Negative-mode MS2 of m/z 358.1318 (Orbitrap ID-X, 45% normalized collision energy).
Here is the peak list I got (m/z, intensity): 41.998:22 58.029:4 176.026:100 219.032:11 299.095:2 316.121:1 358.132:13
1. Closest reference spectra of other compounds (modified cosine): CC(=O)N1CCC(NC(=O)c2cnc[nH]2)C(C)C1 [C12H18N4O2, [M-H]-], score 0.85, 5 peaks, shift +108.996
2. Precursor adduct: [M-H]-
3. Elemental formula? C19H22ClN3O2
4. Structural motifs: amide, benzene ring, aryl chloride
5. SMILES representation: CC(=O)NC1CCC(NC(=O)c2cc(-c3ccc(Cl)cc3)c[nH]2)CC1
6. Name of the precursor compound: 4-(4-chlorophenyl)-N-(4-acetamidocyclohexyl)-1H-pyrrole-2-carboxamide
